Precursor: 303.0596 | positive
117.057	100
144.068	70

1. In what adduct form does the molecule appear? [M+H]+
2. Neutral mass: 302.0525
3. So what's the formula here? C15H11FN2O2S
4. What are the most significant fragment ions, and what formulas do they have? 144.068 C9H8N2+
5. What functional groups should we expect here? sulfonamide; benzene ring; pyridine; aryl fluoride
6. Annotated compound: 4-FLUORO-N-(QUINOLIN-3-YL)BENZENESULFONAMIDE
7. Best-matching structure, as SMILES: c1cccc2cc(NS(=O)(=O)c3ccc(F)cc3)cnc12
8. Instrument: Orbitrap ID-X
9. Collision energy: NCE 60
